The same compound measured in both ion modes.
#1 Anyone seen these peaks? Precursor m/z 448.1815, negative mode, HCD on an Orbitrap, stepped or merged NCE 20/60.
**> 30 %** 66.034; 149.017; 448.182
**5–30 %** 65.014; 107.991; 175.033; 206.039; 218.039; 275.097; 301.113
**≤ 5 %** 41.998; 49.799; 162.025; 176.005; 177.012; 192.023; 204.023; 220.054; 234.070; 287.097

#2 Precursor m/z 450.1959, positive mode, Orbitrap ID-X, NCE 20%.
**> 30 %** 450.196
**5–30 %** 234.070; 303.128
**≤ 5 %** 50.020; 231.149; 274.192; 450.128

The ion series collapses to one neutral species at 449.1888 from 448.1815 as [M-H]-; 449.1886 from 450.1959 as [M+H]+.
{"formula": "C24H27N5O2S", "fragments": "from the [M+H]+ precursor, 303.128 C15H19N4OS+; 274.192 C16H24N3O+; 234.070 C11H12N3OS+; 231.149 C14H19N2O+", "smiles": "O=C(c1cc(-c2cccs2)[nH]n1)N1CCCN(C2CCN(Cc3ccccc3)C2=O)CC1", "name": "1-BENZYL-3-{4-[3-(THIOPHEN-2-YL)-1H-PYRAZOLE-5-CARBONYL]-1,4-DIAZEPAN-1-YL}PYRROLIDIN-2-ONE"}
